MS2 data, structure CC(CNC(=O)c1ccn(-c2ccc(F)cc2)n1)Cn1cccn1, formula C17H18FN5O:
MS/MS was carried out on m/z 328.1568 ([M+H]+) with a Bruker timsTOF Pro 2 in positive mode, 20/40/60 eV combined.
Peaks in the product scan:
> 30 %:
189.0467,260.1199
5–30 %:
328.1572,134.0408,123.0923,188.0626
≤ 5 %:
160.0440,161.0512,141.0453,218.0732,81.0449,107.0295,95.0293
CCS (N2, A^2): 180.0
